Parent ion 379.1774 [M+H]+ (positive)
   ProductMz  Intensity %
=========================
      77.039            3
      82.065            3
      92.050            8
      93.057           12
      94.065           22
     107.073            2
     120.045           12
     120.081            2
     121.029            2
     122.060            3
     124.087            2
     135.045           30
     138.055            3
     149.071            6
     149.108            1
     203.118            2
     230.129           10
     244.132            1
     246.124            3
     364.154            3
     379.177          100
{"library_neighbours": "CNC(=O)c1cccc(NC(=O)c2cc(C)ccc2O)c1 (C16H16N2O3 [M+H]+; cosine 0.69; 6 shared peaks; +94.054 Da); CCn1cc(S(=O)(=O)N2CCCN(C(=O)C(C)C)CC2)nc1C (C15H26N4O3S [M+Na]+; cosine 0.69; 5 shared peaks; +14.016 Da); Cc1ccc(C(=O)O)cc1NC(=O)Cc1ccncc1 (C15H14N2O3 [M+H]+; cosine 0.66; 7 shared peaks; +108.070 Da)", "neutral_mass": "378.1692", "candidate_formulas": "C21H22N4O3 (+2.5 ppm), C19H24F2N4S (+3.0 ppm), C11H23ClF4N8 (+8.2 ppm); 85 CHNOPSFCl formulas within 10 ppm", "formula": "C21H22N4O3", "fragments": "230.129 C13H16N3O+, 120.045 C7H6NO+, 94.065 C6H8N+, 93.057 C6H7N+, 92.050 C6H6N+", "diagnostic_ions": "77.039 = phenyl", "smiles": "n1ccc(C(=O)N2CCC(c3noc(-c4ccccc4OC)n3)CC2)cc1C", "instrument": "Bruker timsTOF Pro 2", "collision_energy": "stepped 20/40/60 eV", "ccs": "198.1"}
